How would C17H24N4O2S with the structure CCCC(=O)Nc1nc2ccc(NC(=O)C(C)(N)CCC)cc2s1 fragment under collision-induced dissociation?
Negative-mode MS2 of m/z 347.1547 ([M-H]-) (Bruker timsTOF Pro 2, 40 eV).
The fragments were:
163.022 <9>;
164.005 <40>;
165.014 <8>;
190.009 <4> "C8H4N3OS-";
233.064 <13>;
250.102 <15> "C12H16N3OS-";
260.085 <6> "C13H14N3OS-";
277.113 <100> "C13H17N4OS-";
347.155 <6> "C17H23N4O2S-"
